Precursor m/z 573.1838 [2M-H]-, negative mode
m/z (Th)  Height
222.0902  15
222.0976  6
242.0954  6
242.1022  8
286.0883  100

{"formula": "C16H14FNO3", "smiles": "Cc1ccc(F)c(C(=O)NCc2cccc(C(=O)O)c2)c1", "instrument": "Bruker timsTOF Pro 2", "collision_energy": "stepped 20/40/60 eV", "ccs": "232.0"}
